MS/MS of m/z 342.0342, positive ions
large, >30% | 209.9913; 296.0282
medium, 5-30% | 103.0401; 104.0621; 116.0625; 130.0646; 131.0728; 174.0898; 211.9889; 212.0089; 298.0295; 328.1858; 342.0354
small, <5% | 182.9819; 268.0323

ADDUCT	[M+H]+
NEUTRAL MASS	341.0263
FORMULA	C14H16BrNO4
NEUTRAL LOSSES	CH2O2 (formic acid (or H2O + CO)) to 296.0282
SMILES	O=C(N1CCc2c(Br)cccc2C1)C(C)(OC)C(=O)O
INSTRUMENT	Bruker timsTOF Pro 2
COLLISION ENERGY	20/40/60 eV combined
CCS	164.8
